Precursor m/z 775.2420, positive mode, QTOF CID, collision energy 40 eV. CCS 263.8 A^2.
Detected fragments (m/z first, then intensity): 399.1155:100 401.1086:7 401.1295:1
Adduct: [2M+Na]+
Neutral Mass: 376.1257
Formula: C19H21FN2O3S
